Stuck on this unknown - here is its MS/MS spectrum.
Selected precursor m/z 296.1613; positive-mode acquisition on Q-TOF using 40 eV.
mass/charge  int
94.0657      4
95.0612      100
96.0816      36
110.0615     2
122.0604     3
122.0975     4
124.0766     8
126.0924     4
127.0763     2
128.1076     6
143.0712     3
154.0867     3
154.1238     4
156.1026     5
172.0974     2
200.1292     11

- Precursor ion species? [M+H]+
- Which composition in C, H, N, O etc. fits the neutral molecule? C14H21N3O4
- Structure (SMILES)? COCC1(C(=O)O)CCCN(C(=O)C(C)n2cccn2)C1
